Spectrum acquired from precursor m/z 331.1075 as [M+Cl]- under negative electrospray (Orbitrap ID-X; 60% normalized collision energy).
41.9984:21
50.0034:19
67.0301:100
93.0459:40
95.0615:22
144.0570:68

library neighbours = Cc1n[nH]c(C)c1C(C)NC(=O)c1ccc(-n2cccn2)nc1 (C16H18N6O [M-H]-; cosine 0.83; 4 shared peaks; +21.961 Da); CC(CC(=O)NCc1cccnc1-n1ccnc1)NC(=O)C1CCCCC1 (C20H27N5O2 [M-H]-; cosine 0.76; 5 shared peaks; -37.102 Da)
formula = C15H16N6O
fragments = 144.0570 C8H6N3-, 95.0615 C5H7N2-, 93.0459 C5H5N2-, 67.0301 C3H3N2-, 41.9984 CNO-
diagnostic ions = 41.9984 = cyanate
smiles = CCc1cc(C(=O)NCc2cccnc2-n2ccnc2)n[nH]1
